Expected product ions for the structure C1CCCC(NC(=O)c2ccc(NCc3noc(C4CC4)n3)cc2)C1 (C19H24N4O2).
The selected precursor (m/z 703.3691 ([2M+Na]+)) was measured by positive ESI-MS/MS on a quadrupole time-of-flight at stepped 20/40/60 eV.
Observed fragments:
#m/z | Height % | Annotation
703.3740 | 3 | 
363.1800 | 100 | C19H24N4NaO2+
253.1303 | 20 | C14H18N2NaO+
238.0964 | 9 | 
231.1493 | 3 | C14H19N2O+
133.0374 | 3 | C5H6N2NaO+
CCS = 283.9
